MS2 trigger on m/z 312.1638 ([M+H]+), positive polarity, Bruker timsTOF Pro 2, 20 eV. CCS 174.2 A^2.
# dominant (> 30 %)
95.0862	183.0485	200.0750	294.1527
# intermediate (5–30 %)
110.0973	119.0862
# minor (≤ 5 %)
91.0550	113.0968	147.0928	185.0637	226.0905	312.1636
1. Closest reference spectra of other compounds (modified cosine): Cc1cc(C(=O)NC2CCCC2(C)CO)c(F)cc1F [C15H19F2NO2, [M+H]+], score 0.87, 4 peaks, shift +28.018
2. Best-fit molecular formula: C16H25NO3S
3. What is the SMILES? CC(C)c1cccc(S(=O)(=O)NC2CCCC2(C)CO)c1
